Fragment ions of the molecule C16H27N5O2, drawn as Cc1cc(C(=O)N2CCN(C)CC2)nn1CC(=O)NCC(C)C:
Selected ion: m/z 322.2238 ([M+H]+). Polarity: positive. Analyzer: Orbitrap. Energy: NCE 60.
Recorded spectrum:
123.055 100
194.092 54
72.044 43
98.084 34
97.076 30
99.091 22
111.091 17
56.049 13
70.065 13
167.045 11
98.060 10
82.065 9
44.049 9
54.034 8
249.134 7
95.060 7
